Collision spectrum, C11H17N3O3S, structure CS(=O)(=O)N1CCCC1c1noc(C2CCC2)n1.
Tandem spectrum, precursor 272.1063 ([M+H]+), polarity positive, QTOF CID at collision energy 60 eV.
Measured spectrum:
dominant: 70.066
intermediate: 68.051, 78.986
minor: 82.066, 84.082, 148.044
